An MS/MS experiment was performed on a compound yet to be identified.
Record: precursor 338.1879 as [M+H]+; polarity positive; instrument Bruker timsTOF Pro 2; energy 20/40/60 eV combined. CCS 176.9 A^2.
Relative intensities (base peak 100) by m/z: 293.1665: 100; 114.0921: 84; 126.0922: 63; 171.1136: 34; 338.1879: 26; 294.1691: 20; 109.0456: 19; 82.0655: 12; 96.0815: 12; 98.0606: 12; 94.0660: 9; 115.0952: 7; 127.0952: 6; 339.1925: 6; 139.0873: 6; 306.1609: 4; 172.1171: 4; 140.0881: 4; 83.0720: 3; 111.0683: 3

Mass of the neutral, [M+H]+ basis: 338.1879 - 1.0073 = 337.1806 Da
28 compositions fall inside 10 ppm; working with C17H24FN3O3 (+1.3 ppm; RDBE 7).
Main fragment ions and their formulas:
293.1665 C16H22FN2O2+, loss of formamide (or NH3 + CO) (CH3NO)
171.1136 C8H15N2O2+, loss of C9H10FNO
126.0922 C7H12NO+, loss of C10H13FN2O2
114.0921 C6H12NO+, loss of C11H13FN2O2
109.0456 C7H6F+, loss of C10H19N3O3; fluorobenzyl
96.0815 C6H10N+, loss of C11H15FN2O3
82.0655 C5H8N+, loss of C12H17FN2O3
Structure: COCC1(C(N)=O)CCCN1CC(=O)N(C)Cc1ccccc1F (C17H24FN3O3).
